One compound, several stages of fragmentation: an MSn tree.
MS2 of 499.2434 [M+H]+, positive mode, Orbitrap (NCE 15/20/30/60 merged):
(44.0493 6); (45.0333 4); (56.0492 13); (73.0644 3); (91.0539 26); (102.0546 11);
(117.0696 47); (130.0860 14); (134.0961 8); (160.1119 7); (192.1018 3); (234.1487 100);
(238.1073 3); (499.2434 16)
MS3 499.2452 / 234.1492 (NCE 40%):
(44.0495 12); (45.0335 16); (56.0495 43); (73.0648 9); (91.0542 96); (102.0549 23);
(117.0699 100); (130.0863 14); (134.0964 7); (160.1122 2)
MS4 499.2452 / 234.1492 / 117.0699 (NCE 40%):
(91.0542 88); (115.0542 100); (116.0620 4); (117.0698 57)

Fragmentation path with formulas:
C27H35N2O7+, minus C13H15NO5 gives C14H20NO2+, minus C5H11NO2 gives C9H9+
- Which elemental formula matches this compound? C27H34N2O7
- Structure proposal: CCOC(=O)C(CCc1ccccc1)NC(C)C(=O)N1Cc2cc(OC)c(OC)cc2CC1C(=O)O
- Library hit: Moexipril
